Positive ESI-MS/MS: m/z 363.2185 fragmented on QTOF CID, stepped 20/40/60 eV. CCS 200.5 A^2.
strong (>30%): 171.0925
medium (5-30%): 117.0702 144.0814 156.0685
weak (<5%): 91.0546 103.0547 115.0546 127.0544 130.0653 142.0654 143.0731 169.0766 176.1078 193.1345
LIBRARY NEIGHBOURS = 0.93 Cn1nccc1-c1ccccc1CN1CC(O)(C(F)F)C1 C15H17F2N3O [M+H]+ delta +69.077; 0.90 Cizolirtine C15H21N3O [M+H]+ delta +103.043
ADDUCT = [M+H]+
CANDIDATE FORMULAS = C16H31ClF4N2 (+0.1 ppm), C22H26N4O (+1.6 ppm), C19H30N4OS (-7.8 ppm); 37 CHNOPSFCl formulas within 10 ppm
FORMULA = C22H26N4O
SMILES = c1cc(CNC(C)c2ccc(-n3ccnc3)cc2)cc(N2CCOCC2)c1
NAME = {1-[4-(1H-imidazol-1-yl)phenyl]ethyl}({[3-(morpholin-4-yl)phenyl]methyl})amine
